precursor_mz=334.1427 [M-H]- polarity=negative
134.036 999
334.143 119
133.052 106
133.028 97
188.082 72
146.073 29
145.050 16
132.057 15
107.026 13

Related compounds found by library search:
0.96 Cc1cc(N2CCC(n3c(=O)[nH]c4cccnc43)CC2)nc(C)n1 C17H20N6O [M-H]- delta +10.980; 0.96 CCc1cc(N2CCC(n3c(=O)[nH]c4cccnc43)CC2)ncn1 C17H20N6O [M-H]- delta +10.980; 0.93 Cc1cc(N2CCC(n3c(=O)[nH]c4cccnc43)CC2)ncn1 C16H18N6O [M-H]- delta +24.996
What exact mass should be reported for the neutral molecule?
335.1495
Formula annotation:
C17H17N7O
Assign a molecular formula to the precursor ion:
C17H16N7O-
Suggested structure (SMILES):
O=c1[nH]c2cccnc2n1C1CCN(c2ncnc3[nH]ccc23)CC1
Can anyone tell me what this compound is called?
3-(1-{7H-pyrrolo[2,3-d]pyrimidin-4-yl}piperidin-4-yl)-1H,2H,3H-imidazo[4,5-b]pyridin-2-one
Instrument:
Bruker timsTOF Pro 2
Energy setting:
40 eV
CCS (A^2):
185.8
